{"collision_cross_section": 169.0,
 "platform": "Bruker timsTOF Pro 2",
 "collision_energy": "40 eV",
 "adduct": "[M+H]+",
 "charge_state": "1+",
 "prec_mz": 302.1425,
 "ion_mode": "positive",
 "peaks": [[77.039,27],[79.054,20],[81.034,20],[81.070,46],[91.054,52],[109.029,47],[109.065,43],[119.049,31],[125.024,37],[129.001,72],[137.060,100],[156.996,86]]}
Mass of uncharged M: 301.1348. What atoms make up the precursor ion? C14H24NO4S+. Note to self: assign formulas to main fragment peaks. 137.060 C8H9O2+, 109.065 C7H9O+, 91.054 C7H7+. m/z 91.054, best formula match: C7H7+. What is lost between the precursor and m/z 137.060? C6H15NO2S. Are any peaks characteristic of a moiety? 77.039 = phenyl. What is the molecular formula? C14H23NO4S. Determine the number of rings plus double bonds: 4. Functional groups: sulfonamide; benzene ring. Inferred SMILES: CCOc1ccc(OCC)c(S(=O)(=O)NCC(C)C)c1.
